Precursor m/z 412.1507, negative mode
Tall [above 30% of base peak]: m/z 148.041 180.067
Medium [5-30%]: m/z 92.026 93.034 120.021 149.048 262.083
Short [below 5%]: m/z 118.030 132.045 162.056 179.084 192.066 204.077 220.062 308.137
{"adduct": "[M+HCOO]-", "candidate_formulas": "C15H22ClN7O2 (+0.4 ppm), C18H23F2N3OS (-1.3 ppm), C20H21N3O4 (-1.9 ppm), C12H26ClN7O2S (-8.8 ppm); 72 CHNOPSFCl formulas within 10 ppm", "formula": "C20H21N3O4", "fragments": "262.083 C12H12N3O4-, 204.077 C10H10N3O2-, 180.067 C9H10NO3-, 149.048 C8H7NO2-, 148.041 C8H6NO2-, 132.045 C8H6NO-, 118.030 C7H4NO-, 93.034 C6H5O-", "smiles": "Cc1ccccc1Cc1noc(COc2ccc(C(=O)NCCO)cc2)n1", "instrument": "Bruker timsTOF Pro 2", "collision_energy": "40 eV", "ccs": "274.9"}
